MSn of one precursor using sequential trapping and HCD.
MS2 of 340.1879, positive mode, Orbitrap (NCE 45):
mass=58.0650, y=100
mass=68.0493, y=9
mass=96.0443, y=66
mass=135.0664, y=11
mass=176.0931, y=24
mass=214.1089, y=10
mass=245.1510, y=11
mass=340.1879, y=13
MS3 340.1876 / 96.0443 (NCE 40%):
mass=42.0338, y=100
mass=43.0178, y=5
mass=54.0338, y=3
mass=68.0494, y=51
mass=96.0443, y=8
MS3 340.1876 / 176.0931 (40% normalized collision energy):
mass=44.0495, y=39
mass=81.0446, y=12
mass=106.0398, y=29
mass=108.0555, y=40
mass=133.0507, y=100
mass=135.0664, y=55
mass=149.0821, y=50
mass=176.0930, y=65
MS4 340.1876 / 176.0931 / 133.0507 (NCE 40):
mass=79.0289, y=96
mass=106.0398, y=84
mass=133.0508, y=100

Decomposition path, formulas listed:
C17H22N7O+, minus C12H16N6 gives C5H6NO+
C17H22N7O+, minus C9H12N2O gives C8H10N5+, minus C2H5N gives C6H5N4+
Question: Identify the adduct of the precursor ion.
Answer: [M+H]+
Question: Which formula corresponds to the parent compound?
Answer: C17H21N7O
Question: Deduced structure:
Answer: n1cnc2c(ncn2C)c1N1CC2CN(Cc3cc(C)no3)CC2C1
